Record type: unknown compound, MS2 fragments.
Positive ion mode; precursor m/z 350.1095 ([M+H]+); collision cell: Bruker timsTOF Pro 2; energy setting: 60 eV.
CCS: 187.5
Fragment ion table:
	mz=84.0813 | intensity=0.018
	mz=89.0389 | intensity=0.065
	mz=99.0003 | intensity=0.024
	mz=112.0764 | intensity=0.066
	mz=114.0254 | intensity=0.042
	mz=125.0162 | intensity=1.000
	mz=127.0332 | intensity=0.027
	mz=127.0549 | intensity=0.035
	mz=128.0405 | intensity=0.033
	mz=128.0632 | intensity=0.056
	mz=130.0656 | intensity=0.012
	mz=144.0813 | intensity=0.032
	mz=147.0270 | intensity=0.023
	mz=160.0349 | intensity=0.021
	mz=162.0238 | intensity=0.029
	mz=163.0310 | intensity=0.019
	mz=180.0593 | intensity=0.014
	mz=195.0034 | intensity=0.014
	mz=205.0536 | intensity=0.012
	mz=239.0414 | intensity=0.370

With [M+H]+ as the ion type, we get M = 350.1095 - 1.0073 = 349.1022.
Neutral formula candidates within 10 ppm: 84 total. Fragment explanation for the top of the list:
C13H21FN3O3PS -0.9 ppm, 100%
C17H20ClN3OS +1.9 ppm, 100%
C16H20N3O2PS +2.4 ppm, 100%
C15H16FN5O2S +3.9 ppm, 100%
Equal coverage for C17H20ClN3OS and C16H20N3O2PS in the MS/MS; the formula we report is C17H20ClN3OS (+1.9 ppm, RDBE 9).
Fragments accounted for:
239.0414 C11H12ClN2S+, loss of C6H9NO
125.0162 C5H5N2S+, loss of C12H16ClNO
114.0254 C4H6N2S+, loss of C13H15ClNO
112.0764 C6H10NO+, loss of C11H11ClN2S
89.0389 C7H5+, loss of C10H16ClN3OS
Annotated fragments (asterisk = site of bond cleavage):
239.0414 *Nc1nc(C)c(Cc2cccc(Cl)c2)s1
125.0162 *Cc1sc(N*)nc1C
114.0254 *Nc1nc(C)c(*)s1
112.0764 *C(=O)C1CCC(N)C1
Structure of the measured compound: 3-amino-N-{5-[(3-chlorophenyl)methyl]-4-methyl-1,3-thiazol-2-yl}cyclopentane-1-carboxamide, C17H20ClN3OS, Cc1nc(NC(=O)C2CCC(N)C2)sc1Cc1cccc(Cl)c1.
